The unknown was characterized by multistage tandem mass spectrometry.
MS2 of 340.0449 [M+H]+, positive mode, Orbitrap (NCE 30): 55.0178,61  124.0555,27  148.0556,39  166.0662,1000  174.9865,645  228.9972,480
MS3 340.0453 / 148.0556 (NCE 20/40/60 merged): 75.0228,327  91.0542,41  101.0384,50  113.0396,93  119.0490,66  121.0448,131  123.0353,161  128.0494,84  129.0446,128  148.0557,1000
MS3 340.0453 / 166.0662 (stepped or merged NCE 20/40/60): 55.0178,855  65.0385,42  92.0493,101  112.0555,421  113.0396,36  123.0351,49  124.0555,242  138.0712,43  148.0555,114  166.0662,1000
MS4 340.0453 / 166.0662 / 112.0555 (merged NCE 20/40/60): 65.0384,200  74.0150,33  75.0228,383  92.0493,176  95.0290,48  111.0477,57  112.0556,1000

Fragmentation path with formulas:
C14H16BrFN3O+, minus C5H9BrN2O gives C9H7FN+
C14H16BrFN3O+, minus C5H7BrN2 gives C9H9FNO+, minus C3H2O gives C6H7FN+
FORMULA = C14H15BrFN3O
SMILES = c1cc(F)ccc1NC(=O)CCn1nc(C)c(Br)c1C
